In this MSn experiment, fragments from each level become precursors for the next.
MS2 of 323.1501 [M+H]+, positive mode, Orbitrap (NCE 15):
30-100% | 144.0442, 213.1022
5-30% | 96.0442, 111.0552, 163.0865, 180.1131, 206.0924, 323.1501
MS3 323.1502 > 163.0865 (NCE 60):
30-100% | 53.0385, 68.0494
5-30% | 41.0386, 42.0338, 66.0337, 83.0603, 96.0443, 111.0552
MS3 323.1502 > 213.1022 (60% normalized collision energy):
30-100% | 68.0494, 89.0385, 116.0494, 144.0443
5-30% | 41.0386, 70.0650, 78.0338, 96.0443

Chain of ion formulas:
C18H19N4O2+ -(C9H8N2O)-> C9H11N2O+
C18H19N4O2+ -(C5H6N2O)-> C13H13N2O+
1. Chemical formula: C18H18N4O2
2. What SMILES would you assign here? Cc1ccc(OC2CCN(C(=O)c3cc4ccccc4[nH]3)C2)nn1
